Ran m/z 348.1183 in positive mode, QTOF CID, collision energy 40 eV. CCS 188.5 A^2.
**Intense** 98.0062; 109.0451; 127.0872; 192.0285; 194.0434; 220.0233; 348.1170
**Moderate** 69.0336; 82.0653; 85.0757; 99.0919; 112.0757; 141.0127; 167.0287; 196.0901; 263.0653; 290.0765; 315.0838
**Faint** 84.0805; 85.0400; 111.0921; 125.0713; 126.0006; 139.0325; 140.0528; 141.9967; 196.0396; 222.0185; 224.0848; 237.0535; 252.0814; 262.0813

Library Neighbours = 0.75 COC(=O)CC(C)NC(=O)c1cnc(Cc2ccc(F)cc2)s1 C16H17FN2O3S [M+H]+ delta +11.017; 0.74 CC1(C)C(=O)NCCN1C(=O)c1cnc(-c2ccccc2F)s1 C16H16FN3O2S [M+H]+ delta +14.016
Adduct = [M+H]+
Formula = C17H18FN3O2S
Fragments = 263.0653 C13H12FN2OS+; 220.0233 C11H7FNOS+; 194.0434 C10H9FNS+; 192.0285 C10H7FNS+; 127.0872 C6H11N2O+; 109.0451 C7H6F+; 98.0062 C4H4NS+; 69.0336 C4H5O+
Smiles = CC1(C)C(=O)NCCN1C(=O)c1cnc(Cc2ccc(F)cc2)s1
Name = 4-{2-[(4-fluorophenyl)methyl]-1,3-thiazole-5-carbonyl}-3,3-dimethylpiperazin-2-one
